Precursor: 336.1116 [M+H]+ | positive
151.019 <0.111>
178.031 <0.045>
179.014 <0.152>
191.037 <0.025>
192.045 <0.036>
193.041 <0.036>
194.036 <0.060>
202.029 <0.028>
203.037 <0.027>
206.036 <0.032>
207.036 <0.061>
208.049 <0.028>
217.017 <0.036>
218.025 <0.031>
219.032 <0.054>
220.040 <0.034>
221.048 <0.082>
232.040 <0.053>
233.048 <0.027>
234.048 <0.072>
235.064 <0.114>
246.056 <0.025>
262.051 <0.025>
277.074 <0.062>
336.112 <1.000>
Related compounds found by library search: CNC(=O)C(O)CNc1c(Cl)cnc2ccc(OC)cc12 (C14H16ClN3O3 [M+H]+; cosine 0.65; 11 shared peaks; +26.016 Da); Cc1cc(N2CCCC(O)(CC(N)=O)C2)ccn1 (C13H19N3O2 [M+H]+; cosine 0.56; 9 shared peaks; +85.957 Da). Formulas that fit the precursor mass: C9H24Cl2N5O2P (-0.4 ppm), C16H18ClN3O3 (+2.0 ppm), C8H16F3N5O6 (-2.8 ppm), C9H14F5N5O3 (+7.9 ppm), C9H23ClFN5OS2 (+8.0 ppm); 73 CHNOPSFCl formulas within 10 ppm. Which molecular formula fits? C16H18ClN3O3. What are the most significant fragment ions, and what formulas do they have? 277.074 C14H14ClN2O2+; 235.064 C12H12ClN2O+; 221.048 C11H10ClN2O+. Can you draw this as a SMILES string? CNC(=O)C1CN(c2c(Cl)cnc3ccc(OC)cc23)CCO1. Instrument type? Bruker timsTOF Pro 2. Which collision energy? 20/40/60 eV combined. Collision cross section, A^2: 173.5.
